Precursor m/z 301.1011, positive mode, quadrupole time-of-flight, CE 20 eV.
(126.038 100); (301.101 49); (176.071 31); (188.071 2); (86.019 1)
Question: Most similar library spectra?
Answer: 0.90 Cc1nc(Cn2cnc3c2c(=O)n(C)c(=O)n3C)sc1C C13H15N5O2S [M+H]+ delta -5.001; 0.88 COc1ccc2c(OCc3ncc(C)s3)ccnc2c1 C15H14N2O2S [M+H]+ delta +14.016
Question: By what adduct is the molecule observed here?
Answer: [M+H]+
Question: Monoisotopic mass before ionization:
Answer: 300.0932
Question: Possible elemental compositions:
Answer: C11H19F2O5P (0.0 ppm), C16H16N2O2S (+1.9 ppm), C14H18FO4P (+3.8 ppm), C13H20ClF3S (+4.0 ppm); 48 CHNOPSFCl formulas within 10 ppm
Question: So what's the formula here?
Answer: C16H16N2O2S
Question: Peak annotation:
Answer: 176.071 C10H10NO2+, 126.038 C6H8NS+
Question: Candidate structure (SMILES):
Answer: COc1ccc2c(OCc3nc(C)c(C)s3)ccnc2c1
